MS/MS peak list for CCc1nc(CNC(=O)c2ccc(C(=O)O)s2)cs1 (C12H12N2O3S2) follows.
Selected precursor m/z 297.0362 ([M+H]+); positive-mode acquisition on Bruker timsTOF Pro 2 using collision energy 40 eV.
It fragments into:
[70.9957,47] [82.9957,4] [110.9904,23] [126.0376,100] [154.9802,72]
CCS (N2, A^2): 168.3
